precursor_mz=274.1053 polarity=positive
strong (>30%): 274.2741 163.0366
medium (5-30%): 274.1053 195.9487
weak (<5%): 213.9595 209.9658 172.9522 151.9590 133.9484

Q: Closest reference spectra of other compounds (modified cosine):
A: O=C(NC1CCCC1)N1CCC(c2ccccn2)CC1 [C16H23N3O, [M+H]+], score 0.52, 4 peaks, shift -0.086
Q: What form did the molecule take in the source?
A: [M+Na]+
Q: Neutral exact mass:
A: 251.1158
Q: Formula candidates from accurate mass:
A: C13H17NO4 (+1.3 ppm), C11H19F2NOS (+2.1 ppm), C10H18FNO5 (-3.3 ppm), C14H13N5 (-4.0 ppm), C8H18ClN5O2 (+4.7 ppm)
Q: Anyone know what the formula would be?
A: C13H17NO4
Q: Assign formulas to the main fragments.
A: 163.0366 C7H8NaO3+
Q: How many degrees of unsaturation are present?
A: 6
Q: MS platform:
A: Orbitrap ID-X
Q: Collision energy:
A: NCE 20
